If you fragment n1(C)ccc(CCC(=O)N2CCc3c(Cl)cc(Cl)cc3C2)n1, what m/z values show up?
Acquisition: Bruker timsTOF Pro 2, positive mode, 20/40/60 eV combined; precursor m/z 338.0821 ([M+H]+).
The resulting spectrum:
95.0610 ... 65, 109.0765 ... 33, 137.0715 ... 100, 202.0190 ... 3, 338.0831 ... 15
Ion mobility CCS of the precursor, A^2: 181.4
